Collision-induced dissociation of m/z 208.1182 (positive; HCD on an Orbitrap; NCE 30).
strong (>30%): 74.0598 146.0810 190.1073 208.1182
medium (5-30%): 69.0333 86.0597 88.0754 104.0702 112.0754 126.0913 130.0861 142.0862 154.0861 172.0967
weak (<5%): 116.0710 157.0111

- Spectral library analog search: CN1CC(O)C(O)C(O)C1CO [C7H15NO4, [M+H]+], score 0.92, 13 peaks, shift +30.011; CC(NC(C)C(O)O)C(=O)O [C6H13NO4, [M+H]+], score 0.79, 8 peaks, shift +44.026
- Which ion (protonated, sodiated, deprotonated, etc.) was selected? [M+H]+
- Candidate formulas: C8H17NO5 (+1.2 ppm), C9H21NS2 (-3.0 ppm)
- Suggest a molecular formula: C8H17NO5
- Is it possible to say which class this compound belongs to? Piperidines
- NPClassifier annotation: Alkaloids / Ornithine alkaloids
- Predicted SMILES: OCCN1CC(O)C(O)C(O)C1CO
- Can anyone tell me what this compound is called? Miglitol
- List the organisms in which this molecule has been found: Hintonia latiflora
